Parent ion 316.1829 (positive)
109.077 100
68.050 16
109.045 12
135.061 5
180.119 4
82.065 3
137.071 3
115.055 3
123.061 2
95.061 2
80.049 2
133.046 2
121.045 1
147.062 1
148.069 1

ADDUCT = [M+H]+
NEUTRAL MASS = 315.1747
FORMULA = C18H22FN3O
FRAGMENTS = 180.119 C11H15FN+; 137.071 C7H9N2O+; 135.061 C9H8F+; 109.045 C7H6F+; 82.065 C5H8N+; 68.050 C4H6N+
DIAGNOSTIC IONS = 109.045 = fluorobenzyl
GROUPS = amide, benzene ring, piperidine, pyrazole, aryl fluoride
SMILES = Cc1n[nH]c(C)c1CC(=O)N1CCC(c2ccccc2F)CC1
INSTRUMENT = Bruker timsTOF Pro 2
COLLISION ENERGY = 60 eV
CCS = 185.4
